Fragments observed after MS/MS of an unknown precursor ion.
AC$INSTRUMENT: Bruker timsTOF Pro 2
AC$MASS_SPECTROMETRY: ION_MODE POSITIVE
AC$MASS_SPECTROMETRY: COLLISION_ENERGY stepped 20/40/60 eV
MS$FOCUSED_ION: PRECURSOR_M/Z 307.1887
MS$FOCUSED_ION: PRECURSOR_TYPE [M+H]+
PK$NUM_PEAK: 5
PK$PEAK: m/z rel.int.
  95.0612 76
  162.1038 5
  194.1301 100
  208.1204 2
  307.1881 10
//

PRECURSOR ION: C14H23N6O2+
FRAGMENTS: 194.1301 C10H16N3O+; 162.1038 C9H12N3+; 95.0612 C5H7N2+
FORMULA: C14H22N6O2
SMILES: CCn1c(C2CC(OC)CN2Cc2ccn(C)n2)n[nH]c1=O
